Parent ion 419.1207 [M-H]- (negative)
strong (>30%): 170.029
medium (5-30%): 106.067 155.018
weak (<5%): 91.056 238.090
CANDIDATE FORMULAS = C19H19ClF2N6O (+0.7 ppm), C21H25ClN2O3S (+1.3 ppm), C17H29ClF3O2PS (+3.2 ppm), C13H23ClF6N2O4 (+7.0 ppm), C13H26F2N4O5S2 (-7.8 ppm); 216 CHNOPSFCl formulas within 10 ppm
FORMULA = C21H25ClN2O3S
SMILES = Cc1ccc(S(=O)(=O)N2CCC(C(=O)NC(C)c3ccc(Cl)cc3)CC2)cc1
INSTRUMENT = Bruker timsTOF Pro 2
COLLISION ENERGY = 40 eV
CCS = 194.3
